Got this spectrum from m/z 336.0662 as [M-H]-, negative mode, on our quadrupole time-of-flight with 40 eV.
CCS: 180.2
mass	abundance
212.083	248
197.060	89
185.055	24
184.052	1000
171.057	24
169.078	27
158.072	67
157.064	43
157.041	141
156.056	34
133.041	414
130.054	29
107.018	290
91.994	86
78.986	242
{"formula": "C14H15N3O5S", "smiles": "CC(C(=O)Nc1cccc(-n2ccc(C(=O)O)n2)c1)S(C)(=O)=O"}
